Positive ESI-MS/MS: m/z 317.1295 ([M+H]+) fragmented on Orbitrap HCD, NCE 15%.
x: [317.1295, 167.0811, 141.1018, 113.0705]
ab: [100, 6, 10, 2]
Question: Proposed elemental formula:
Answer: C17H17FN2O3
Question: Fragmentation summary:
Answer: 167.0811 C8H11N2O2+; 141.1018 C7H13N2O+
Question: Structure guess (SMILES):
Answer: c1cc(F)cc2occ(CC(=O)N3CCC4(CNC(=O)C4)C3)c12
